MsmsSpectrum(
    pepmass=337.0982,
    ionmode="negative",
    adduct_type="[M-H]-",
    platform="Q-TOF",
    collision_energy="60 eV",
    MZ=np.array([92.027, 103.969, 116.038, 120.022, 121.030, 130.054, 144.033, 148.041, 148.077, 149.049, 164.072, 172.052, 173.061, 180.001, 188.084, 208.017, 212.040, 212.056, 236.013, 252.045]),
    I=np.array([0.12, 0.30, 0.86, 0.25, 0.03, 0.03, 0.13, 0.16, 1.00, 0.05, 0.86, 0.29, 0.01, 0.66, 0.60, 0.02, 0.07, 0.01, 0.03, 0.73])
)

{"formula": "C14H18N4O4S", "smiles": "CCCc1nnc(NS(=O)(=O)c2ccc(C(=O)N(C)C)cc2)o1"}
